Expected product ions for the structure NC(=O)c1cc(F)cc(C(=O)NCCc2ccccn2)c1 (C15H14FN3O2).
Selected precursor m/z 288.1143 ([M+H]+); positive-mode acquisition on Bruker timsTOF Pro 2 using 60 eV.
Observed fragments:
77.0384|5.9 [C6H5+] 78.0339|49.3 [C5H4N+] 83.0292|41.0 93.0135|17.3 [C6H2F+] 95.0292|4.0 [C6H4F+] 106.0654|100.0 [C7H8N+] 107.0296|22.2 [C7H4F+] 110.0402|13.5 [C6H5FN+] 121.0088|13.5 [C7H2FO+] 134.0408|44.9 [C8H5FN+] 138.0357|5.9 [C7H5FNO+] 166.0300|4.4 [C8H5FNO2+]
